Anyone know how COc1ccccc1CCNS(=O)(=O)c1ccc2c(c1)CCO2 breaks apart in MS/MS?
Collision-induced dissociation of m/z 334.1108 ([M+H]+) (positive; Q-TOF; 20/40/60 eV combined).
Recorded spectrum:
"peak_mz","Relative","assignment"
"135.0813","100","C9H11O+"
"105.0703","26","C8H9+"
"119.0497","16","C8H7O+"
"91.0547","11","C7H7+"
"183.0116","11","C8H7O3S+"
"103.0549","9","C8H7+"
"77.0392","7","C6H5+"
"79.0546","7","C6H7+"
"135.0446","6",""
CCS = 172.1
